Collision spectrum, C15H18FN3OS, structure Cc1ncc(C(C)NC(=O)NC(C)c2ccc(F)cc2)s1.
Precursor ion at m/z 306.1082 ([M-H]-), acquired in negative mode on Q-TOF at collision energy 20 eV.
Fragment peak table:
abundant, >30%: 141.0489 / 164.0514 / 207.0945 | less abundant, 5-30%: 98.0078 / 100.0225 / 126.0006 / 306.1089 | low abundance, <5%: 95.0311
